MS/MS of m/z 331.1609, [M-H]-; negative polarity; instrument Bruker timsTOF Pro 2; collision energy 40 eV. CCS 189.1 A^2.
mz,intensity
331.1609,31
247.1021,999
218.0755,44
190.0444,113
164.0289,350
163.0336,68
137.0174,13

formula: C17H24N4OS
smiles: Cc1csc2ncnc(NC3CCN(C(=O)CC(C)C)CC3)c12
